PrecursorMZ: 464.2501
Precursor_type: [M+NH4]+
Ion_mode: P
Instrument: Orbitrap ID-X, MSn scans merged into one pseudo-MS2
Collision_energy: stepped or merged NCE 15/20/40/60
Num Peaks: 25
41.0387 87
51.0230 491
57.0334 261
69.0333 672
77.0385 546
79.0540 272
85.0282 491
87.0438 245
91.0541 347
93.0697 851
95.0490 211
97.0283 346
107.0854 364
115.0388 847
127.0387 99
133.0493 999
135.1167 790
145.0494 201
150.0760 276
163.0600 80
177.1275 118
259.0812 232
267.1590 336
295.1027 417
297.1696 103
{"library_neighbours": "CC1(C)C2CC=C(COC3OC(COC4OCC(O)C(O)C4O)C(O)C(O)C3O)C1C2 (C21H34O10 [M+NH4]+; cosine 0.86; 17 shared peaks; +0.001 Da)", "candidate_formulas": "C24H35N2O2PS (+1.3 ppm), C21H34O10 (+2.4 ppm), C17H33F3N4O4S (-2.7 ppm); 72 CHNOPSFCl formulas within 5 ppm", "formula": "C21H34O10", "precursor_ion": "C21H38NO10+", "rdbe": "5", "class": "Lipids and lipid-like molecules > Prenol lipids > Terpene glycosides", "smiles": "CC1(C)C2CC=C(COC3OC(COC4OCC(O)(CO)C4O)C(O)C(O)C3O)C1C2"}
